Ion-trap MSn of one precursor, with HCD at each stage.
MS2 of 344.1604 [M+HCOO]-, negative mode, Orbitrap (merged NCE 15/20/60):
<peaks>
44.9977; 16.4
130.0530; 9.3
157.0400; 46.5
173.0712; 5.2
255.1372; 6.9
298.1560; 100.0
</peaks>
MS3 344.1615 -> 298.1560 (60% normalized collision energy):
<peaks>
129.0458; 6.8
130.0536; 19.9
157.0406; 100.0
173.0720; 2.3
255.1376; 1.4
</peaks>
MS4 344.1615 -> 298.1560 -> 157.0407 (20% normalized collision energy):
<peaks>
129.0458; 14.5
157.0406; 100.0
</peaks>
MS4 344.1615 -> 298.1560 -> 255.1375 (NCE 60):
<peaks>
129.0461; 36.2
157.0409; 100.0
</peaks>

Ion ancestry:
C18H22N3O4- -(CH2O2)-> C17H20N3O2- -(C8H15NO)-> C9H5N2O-
C18H22N3O4- -(CH2O2)-> C17H20N3O2- -(C2H3O)-> C15H17N3O-
formula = C17H21N3O2
smiles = Cc1ncc(-c2ccc(NC(=O)CCC3CCNC3)cc2)o1
